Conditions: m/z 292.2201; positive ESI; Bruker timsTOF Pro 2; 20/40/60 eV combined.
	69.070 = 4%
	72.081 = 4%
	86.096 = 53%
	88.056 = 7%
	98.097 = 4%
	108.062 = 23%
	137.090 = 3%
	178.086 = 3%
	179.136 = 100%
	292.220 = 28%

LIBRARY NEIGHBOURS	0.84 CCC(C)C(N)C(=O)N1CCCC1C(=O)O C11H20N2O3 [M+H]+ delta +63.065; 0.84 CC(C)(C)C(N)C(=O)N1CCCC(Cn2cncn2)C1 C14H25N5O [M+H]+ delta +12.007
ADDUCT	[M+H]+
CANDIDATE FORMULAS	C16H31ClFN (-0.3 ppm), C9H25N9O2 (-1.0 ppm), C14H27F2N3O (+2.1 ppm), C14H30FN3S (-5.6 ppm); 5 CHNOPSFCl formulas within 10 ppm
FORMULA	C14H27F2N3O
RDBE	2
GROUPS	amide, primary amine, tertiary amine, piperazine
NAME	2-amino-1-[4-(2,2-difluoroethyl)-3-ethylpiperazin-1-yl]-3-methylpentan-1-one
SMILES	C1(CC)CN(C(=O)C(N)C(C)CC)CCN1CC(F)F
